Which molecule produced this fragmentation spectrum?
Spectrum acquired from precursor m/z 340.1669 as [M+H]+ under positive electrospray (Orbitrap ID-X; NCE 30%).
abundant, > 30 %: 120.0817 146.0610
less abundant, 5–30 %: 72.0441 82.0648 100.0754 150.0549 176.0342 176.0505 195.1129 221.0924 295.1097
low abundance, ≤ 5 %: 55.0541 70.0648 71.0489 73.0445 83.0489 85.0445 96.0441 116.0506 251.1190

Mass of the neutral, [M+H]+ basis: 340.1669 - 1.0073 = 339.1596 Da
Within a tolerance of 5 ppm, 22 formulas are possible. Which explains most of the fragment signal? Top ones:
C16H22FN3O4 +0.6 ppm, 100%
C9H22FN9O2S -1.5 ppm, 94%
C10H23FN7O3P +3.6 ppm, 89%
On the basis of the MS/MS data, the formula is C16H22FN3O4 (+0.6 ppm; 7 rings and double bonds).
Interpreting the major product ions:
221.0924 C11H13N2O3+, loss of C5H10FNO
195.1129 C10H15N2O2+, loss of C6H8FNO2
146.0610 C6H9FNO2+, loss of C10H14N2O2
120.0817 C5H11FNO+, loss of C11H12N2O3
72.0441 C3H6NO+, loss of C13H17FN2O3
Fragment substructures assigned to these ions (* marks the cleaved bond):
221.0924 *C(=O)Nc1ccc(C(=O)N(C)C)cc1OC
195.1129 *Nc1ccc(C(=O)N(C)C)cc1OC
146.0610 *C(=O)N1CCC(F)(CO)C1
120.0817 *N1CCC(F)(CO)C1
The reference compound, COc1cc(C(=O)N(C)C)ccc1NC(=O)N1CCC(F)(CO)C1, has the formula C16H22FN3O4.
